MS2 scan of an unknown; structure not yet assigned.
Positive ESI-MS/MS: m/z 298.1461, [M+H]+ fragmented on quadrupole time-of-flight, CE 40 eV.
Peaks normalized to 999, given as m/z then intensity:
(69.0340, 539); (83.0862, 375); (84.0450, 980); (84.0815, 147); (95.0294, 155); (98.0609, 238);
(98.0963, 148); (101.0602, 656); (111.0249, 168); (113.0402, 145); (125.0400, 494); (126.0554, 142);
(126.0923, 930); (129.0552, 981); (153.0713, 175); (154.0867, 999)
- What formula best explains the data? C15H20FNO4
- Elucidated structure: COC(=O)C(C)CC(=O)NCC(C)Oc1ccc(F)cc1
